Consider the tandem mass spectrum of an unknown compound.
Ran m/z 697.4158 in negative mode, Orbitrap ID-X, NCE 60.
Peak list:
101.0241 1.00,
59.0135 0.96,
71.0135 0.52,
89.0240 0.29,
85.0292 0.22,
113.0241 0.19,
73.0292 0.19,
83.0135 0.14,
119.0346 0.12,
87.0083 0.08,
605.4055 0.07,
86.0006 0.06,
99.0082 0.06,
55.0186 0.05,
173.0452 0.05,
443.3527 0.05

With [M+HCOO]- as the ion type, we get M = 697.4158 - 44.9982 = 652.4176.
My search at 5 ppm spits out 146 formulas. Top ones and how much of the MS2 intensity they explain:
C33H52N10O4 +0.5 ppm, 100%
C37H61FO6S +0.5 ppm, 100%
C36H60O10 -1.6 ppm, 100%
Candidate C36H60O10 preferred (-1.6 ppm, RDBE 7); candidates such as C33H52N10O4 achieve the same coverage only with more heteroatom kinds.
Fragment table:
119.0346 C4H7O4-, loss of C33H54O8
113.0241 C5H5O3-, loss of C32H56O9; hexuronic-acid or hexose ring fragment
101.0241 C4H5O3-, loss of C33H56O9
89.0240 C3H5O3-, loss of C34H56O9
85.0292 C4H5O2-, loss of C33H56O10
83.0135 C4H3O2-, loss of C33H58O10
73.0292 C3H5O2-, loss of C34H56O10
71.0135 C3H3O2-, loss of C34H58O10
59.0135 C2H3O2-, loss of C35H58O10; acetate or sugar cross-ring ion
Annotated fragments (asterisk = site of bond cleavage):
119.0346 *OC(CO)C(O)C(*)O
113.0241 *CC(*)C(C)(O)C(=O)O
101.0241 *C(*)C(C)(O)C(=O)O
89.0240 *C(C)(O)C(=O)O
Biosynthetic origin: Terpenoids; Triterpenoids; Hopane and Moretane triterpenoids
Which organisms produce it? Aspergillus fumigatus
Solution: Fumihopaside A (C36H60O10), SMILES C(=O)(O)C(C)(O)C1CCC2(C)C1CCC1(C)C2CCC2C3(C)CCC(O)C(C)(COC4OC(CO)C(O)C(O)C4O)C3CCC21C.
